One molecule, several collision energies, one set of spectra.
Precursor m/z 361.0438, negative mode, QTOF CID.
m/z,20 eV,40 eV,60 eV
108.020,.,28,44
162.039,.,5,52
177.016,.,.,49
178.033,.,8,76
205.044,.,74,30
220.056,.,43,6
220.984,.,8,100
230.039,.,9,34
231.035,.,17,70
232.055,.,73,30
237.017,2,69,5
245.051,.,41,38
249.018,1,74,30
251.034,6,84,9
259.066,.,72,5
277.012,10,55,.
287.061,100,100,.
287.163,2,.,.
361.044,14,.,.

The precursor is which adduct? [M-H]-
Which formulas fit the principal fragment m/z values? 277.012 C12H9N2O2S2-; 251.034 C11H11N2OS2-; 249.018 C11H9N2OS2-; 237.017 C10H9N2OS2-; 220.984 C9H5N2OS2-; 205.044 C10H9N2OS-
Best-fit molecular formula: C15H14N4O3S2
Predicted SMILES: C1CCc2sc3nc(SCC(=O)Nc4ccon4)[nH]c(=O)c3c2C1
